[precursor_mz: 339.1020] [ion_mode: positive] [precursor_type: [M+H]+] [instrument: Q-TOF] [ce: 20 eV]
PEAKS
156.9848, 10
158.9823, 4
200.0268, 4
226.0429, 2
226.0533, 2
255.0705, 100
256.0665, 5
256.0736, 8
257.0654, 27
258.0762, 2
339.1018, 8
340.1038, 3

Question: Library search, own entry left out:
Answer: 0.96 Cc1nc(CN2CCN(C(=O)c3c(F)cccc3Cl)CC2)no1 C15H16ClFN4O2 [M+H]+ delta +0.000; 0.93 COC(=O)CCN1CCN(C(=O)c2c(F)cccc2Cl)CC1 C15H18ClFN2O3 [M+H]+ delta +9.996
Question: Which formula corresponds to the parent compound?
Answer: C15H16ClFN4O2
Question: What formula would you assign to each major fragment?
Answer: 255.0705 C12H13ClFN2O+; 200.0268 C9H8ClFNO+; 156.9848 C7H3ClFO+
Question: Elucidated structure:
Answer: Cc1nc(CN2CCN(C(=O)c3ccc(Cl)c(F)c3)CC2)no1
